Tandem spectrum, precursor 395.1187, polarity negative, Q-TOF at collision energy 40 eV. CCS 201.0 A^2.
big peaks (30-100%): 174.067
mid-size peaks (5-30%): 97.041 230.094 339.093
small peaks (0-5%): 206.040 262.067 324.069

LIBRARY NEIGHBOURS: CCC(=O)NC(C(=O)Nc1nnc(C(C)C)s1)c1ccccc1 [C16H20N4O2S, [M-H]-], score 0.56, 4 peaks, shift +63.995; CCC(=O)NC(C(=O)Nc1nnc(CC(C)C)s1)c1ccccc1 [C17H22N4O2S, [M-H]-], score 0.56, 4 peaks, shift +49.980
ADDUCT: [M-H]-
NEUTRAL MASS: 396.1256
FORMULA: C20H20N4O3S
PRECURSOR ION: C20H19N4O3S-
FRAGMENTS: 339.093 C17H15N4O2S-; 206.040 C9H8N3OS-
RDBE: 13
SMILES: CCC(=O)N(C)c1ccccc1C(=O)Nc1nc(-c2cccc(OC)c2)ns1
